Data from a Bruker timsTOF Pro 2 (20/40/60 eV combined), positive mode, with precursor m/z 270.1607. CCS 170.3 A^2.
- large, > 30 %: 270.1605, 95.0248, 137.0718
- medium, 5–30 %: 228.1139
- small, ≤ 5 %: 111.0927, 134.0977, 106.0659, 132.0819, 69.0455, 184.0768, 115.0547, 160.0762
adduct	[M+H]+
formula	C16H19N3O
smiles	C(=O)(Nc1ccc2c(c1)CCC2)c1cnn(C(C)C)c1
name	N-(2,3-dihydro-1H-inden-5-yl)-1-(propan-2-yl)-1H-pyrazole-4-carboxamide
